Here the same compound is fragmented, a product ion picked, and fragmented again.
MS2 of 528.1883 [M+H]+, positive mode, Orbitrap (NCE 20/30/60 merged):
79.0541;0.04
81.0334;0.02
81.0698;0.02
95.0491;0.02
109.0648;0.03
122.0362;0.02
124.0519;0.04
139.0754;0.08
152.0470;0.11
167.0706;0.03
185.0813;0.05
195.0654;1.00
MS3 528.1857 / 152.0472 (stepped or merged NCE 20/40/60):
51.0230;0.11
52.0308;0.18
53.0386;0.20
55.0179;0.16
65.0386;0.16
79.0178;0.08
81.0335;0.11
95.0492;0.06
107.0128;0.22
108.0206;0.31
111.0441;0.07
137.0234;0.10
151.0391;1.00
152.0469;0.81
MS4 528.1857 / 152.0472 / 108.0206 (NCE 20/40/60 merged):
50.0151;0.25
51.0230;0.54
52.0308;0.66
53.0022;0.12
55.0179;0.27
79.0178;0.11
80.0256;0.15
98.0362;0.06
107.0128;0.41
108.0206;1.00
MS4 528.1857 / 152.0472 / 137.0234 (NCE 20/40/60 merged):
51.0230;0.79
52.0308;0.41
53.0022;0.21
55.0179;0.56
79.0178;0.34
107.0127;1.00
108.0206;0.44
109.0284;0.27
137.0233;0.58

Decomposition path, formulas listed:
C27H30NO10+, minus C19H22NO7 gives C8H8O3+, minus C2H4O gives C6H4O2+
C27H30NO10+, minus C19H22NO7 gives C8H8O3+, minus CH3 gives C7H5O3+
FORMULA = C27H29NO10
NAME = Pirozadil
SMILES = COc1cc(C(=O)OCc2cccc(COC(=O)c3cc(OC)c(OC)c(OC)c3)n2)cc(OC)c1OC
